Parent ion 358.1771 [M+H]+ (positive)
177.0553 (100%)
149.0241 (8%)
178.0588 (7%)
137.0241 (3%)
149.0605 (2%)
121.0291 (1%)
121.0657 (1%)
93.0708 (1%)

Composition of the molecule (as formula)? C19H23N3O4. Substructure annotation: amide; benzene ring; piperidine. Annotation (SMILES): Cc1nnc(C2CCCN(C(=O)c3ccc4c(c3)OCCCO4)C2C)o1. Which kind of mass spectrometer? Bruker timsTOF Pro 2. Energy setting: 40 eV. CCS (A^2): 187.5.
